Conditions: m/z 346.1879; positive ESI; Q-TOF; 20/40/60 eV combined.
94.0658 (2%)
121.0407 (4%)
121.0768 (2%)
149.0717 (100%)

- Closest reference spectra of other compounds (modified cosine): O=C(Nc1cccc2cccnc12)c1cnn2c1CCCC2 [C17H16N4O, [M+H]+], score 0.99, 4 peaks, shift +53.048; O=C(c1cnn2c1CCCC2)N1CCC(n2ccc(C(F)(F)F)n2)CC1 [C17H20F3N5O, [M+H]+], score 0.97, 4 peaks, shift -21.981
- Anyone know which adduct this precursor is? [M+H]+
- Neutral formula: C17H23N5O3
- Resolved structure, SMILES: CC(C)c1nnc(C2COCCN2C(=O)c2cnn3c2CCCC3)o1
